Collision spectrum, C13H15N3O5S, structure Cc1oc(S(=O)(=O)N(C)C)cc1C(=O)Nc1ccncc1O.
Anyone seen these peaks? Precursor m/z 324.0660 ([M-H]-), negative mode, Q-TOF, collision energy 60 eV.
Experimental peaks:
63.9623 10
64.9700 7
80.0265 9
91.0303 19
108.0333 6
109.0406 5
119.0257 100
135.0198 33
